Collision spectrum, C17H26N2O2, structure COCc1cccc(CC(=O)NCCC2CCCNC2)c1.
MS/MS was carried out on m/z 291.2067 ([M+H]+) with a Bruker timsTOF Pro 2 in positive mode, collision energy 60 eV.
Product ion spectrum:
strong (>30%): 77.039 [C6H5+] 79.055 [C6H7+] 103.055 [C8H7+] 105.070 [C8H9+] 110.097 [C7H12N+] 112.113 [C7H14N+]
medium (5-30%): 82.066 [C5H8N+] 131.049 [C9H7O+]
CCS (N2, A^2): 163.9
